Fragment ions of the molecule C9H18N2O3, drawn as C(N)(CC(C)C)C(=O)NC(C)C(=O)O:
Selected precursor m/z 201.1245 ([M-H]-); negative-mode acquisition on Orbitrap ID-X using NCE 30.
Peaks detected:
m/z;intensité;attribution
72.0448;3;C3H6NO-
82.0656;7;C5H8N-
88.0398;100;C3H6NO2-
129.1027;5;C6H13N2O-
140.1074;10;C8H14NO-
157.1339;33;C8H17N2O-
201.1236;48;C9H17N2O3-
